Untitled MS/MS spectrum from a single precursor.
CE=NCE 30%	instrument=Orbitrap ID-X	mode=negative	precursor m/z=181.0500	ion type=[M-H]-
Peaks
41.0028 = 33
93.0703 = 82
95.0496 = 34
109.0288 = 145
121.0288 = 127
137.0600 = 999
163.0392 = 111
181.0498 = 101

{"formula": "C9H10O4", "smiles": "O=C(O)CCc1ccc(O)cc1O"}
